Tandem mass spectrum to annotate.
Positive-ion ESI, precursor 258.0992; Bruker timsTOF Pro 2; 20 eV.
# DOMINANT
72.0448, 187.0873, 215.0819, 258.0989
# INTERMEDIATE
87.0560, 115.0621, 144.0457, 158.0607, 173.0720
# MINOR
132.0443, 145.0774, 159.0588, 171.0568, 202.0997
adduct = [M+H]+
formula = C12H11N5O2
smiles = CNC(=O)Cn1nnc(-c2cc3ccccc3o2)n1
